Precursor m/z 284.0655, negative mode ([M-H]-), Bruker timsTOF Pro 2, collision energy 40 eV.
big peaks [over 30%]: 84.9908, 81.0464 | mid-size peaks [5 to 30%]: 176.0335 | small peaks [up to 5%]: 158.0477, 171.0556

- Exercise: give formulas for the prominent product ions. 176.0335 C7H5F3NO-, 84.9908 CF3O-, 81.0464 C4H5N2-
- Fragment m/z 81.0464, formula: C4H5N2-
- Seeing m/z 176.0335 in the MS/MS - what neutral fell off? C5H4N2O
- Which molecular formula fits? C12H10F3N3O2
- Hydrogen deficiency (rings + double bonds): 8
- Which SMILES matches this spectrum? Cc1nc(C(=O)Nc2cccc(OC(F)(F)F)c2)c[nH]1
